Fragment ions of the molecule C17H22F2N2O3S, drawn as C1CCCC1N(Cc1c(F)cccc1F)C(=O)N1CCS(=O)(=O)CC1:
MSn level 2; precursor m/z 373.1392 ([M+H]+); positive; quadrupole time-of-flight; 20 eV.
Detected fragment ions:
| 质荷比 | 相对强度 | 归属 |
| :-: | :-: | :-: |
| 127.036 | 100 | C7H5F2+ |
| 136.043 | 46 | C4H10NO2S+ |
| 238.104 | 42 | C13H14F2NO+ |
| 373.140 | 11 | C17H23F2N2O3S+ |
| 305.078 | 5 | C12H15F2N2O3S+ |
| 262.072 | 3 |  |
